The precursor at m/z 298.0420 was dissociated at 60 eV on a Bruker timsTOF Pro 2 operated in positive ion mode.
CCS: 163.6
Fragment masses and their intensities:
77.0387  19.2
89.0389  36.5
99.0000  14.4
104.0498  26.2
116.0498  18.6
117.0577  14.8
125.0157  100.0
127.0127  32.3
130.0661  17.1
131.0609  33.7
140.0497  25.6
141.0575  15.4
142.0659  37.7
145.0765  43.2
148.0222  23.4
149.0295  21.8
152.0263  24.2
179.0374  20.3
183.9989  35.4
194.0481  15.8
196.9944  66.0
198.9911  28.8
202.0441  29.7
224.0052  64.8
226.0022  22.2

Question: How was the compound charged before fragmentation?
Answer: [M+H]+
Question: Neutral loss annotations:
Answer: C3H6O2 (C3H6O2 (methyl acetate or propionic acid)) to 224.0052
Question: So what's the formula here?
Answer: C12H12ClN3O2S
Question: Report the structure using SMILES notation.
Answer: COC(=O)CSc1nncn1-c1ccc(C)c(Cl)c1
Question: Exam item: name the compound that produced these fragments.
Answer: methyl 2-{[4-(3-chloro-4-methylphenyl)-4H-1,2,4-triazol-3-yl]sulfanyl}acetate
